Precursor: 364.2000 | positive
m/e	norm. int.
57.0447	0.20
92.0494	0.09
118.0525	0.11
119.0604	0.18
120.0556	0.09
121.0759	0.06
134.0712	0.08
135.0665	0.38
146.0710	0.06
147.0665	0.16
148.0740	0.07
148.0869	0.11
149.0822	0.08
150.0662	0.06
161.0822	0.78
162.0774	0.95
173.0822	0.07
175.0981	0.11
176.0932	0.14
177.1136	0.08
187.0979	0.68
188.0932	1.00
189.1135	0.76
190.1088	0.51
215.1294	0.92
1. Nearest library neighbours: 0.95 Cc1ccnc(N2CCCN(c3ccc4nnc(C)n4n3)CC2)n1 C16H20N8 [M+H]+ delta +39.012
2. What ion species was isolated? [M+H]+
3. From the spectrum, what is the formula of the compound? C18H21N9
4. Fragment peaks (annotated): 215.1294 C12H15N4+, 189.1135 C10H13N4+, 188.0932 C9H10N5+, 162.0774 C7H8N5+, 161.0822 C8H9N4+
5. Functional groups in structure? pyrazole
6. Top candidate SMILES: Cc1cc2c(N3CCCN(c4ccc5nnc(C)n5n4)CC3)nccn2n1
7. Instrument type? Orbitrap ID-X
8. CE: 60% (normalized)
